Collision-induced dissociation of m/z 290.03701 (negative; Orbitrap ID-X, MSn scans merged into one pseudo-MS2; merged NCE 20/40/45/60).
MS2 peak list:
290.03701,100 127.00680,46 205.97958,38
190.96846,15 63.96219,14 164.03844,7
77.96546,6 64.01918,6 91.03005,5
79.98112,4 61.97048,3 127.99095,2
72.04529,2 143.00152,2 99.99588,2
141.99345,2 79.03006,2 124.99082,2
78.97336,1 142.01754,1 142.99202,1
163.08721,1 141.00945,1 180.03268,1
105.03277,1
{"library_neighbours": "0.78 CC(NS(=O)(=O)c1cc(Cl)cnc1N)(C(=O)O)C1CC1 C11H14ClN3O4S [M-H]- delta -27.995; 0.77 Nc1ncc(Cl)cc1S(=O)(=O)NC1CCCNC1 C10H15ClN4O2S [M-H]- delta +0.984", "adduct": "[M-H]-", "neutral_mass": "291.0444", "candidate_formulas": "C10H14ClN3O3S (-0.5 ppm), C7H17NO7S2 (-1.2 ppm), C6H12F3N5OS2 (+2.6 ppm); 26 CHNOPSFCl formulas within 5 ppm", "formula": "C10H14ClN3O3S", "fragments": "205.97958 C5H5ClN3O2S-; 190.96846 C5H4ClN2O2S-; 164.03844 C5H10NO3S-; 127.00680 C5H4ClN2-; 91.03005 C5H3N2-; 77.96546 NO2S-; 64.01918 C4H2N-; 63.96219 O2S-", "rdbe": "5", "smiles": "C1OCCC1(C)NS(=O)(=O)c1cc(Cl)cnc1N"}
